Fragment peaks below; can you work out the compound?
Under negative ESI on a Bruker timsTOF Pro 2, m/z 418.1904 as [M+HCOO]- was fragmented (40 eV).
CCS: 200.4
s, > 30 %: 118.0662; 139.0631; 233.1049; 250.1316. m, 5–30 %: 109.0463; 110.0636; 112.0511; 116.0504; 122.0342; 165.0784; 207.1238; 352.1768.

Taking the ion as [M+HCOO]-, the neutral mass is 418.1904 - 44.9982 = 373.1922 Da.
Accurate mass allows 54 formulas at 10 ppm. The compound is C19H24FN5O2 (+2.1 ppm, 10 rings plus double bonds).
Main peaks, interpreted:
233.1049 C11H13N4O2-, loss of C9H12FNO2
207.1238 C10H15N4O-, loss of C10H10FNO3
139.0631 C5H7N4O-, loss of C15H18FNO3
118.0662 C8H8N-, loss of C12H17FN4O4
112.0511 C4H6N3O-, loss of C16H19FN2O3
Pieces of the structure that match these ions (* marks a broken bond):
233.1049 *C(=O)C1CCN(C(=O)C(C)n2cncn2)CC1
207.1238 *C1CCN(C(=O)C(C)n2cncn2)CC1
139.0631 *N(*)C(=O)C(C)n1cncn1
118.0662 *NCCc1ccccc1*
The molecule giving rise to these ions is CC(C(=O)N1CCC(C(=O)NCCc2ccccc2F)CC1)n1cncn1 (C19H24FN5O2).
